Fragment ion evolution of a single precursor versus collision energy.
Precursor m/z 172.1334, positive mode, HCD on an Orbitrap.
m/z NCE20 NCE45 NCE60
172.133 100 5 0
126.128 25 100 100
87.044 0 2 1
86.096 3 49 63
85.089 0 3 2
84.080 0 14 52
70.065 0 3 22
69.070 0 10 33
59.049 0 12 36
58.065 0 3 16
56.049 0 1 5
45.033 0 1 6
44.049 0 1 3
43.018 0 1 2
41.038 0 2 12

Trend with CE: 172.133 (C9H18NO2+) dominant early, 126.128 (C8H16N+) dominant late.
1. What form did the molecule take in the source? [M+H]+
2. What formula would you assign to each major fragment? 126.128 C8H16N+, 86.096 C5H12N+, 84.080 C5H10N+, 70.065 C4H8N+, 69.070 C5H9+, 59.049 C3H7O+, 58.065 C3H8N+, 41.038 C3H5+
3. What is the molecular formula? C9H17NO2
4. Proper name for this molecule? 2-methyl-2-(piperidin-1-yl)propanoic acid
5. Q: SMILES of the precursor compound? CC(C)(C(=O)O)N1CCCCC1
